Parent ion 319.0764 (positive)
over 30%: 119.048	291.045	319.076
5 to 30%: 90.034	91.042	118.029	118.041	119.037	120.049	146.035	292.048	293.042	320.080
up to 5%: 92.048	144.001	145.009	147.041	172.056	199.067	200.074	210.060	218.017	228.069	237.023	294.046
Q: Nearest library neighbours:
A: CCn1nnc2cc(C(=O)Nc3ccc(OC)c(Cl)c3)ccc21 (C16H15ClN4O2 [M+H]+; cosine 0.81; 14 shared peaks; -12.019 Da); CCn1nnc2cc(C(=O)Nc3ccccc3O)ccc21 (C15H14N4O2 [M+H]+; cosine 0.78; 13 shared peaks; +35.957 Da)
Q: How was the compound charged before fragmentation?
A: [M+H]+
Q: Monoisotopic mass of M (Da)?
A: 318.0684
Q: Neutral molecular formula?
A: C15H12ClFN4O
Q: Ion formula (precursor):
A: C15H13ClFN4O+
Q: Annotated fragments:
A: 291.045 C13H9ClFN4O+, 146.035 C7H4N3O+, 118.029 C7H4NO+, 90.034 C6H4N+
Q: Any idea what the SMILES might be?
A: CCn1nnc2cc(C(=O)Nc3cccc(Cl)c3F)ccc21
Q: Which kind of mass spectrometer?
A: Bruker timsTOF Pro 2
Q: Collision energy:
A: stepped 20/40/60 eV
Q: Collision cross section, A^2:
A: 176.8
